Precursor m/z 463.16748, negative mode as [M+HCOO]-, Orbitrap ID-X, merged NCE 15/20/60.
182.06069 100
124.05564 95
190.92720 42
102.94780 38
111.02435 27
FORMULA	C25H23FN2O3
SMILES	COc1ccc(C(c2c[nH]c3ccccc23)N(C)C(=O)COc2ccc(F)cc2)cc1
